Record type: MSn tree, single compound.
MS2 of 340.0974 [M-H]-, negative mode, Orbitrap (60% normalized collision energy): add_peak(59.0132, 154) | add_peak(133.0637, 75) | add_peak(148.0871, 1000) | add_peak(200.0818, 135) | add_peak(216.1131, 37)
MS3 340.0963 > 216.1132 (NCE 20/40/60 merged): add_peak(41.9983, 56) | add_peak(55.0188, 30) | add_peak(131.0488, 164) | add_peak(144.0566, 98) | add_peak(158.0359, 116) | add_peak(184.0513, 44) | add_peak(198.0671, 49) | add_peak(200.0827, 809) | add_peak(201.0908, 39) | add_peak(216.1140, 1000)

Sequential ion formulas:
C14H18N3O5S- -(C2H4O4S)-> C12H14N3O-
1. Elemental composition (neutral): C14H19N3O5S
2. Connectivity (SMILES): c1cc2c(cc1NC(=O)C(C)(C)OC(C)=O)N(C)S(=O)(=O)N2C
